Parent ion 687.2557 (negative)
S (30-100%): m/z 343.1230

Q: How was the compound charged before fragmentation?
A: [2M-H]-
Q: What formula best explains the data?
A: C17H20N4O2S
Q: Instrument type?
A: Bruker timsTOF Pro 2
Q: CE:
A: 20 eV
Q: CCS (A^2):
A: 258.7
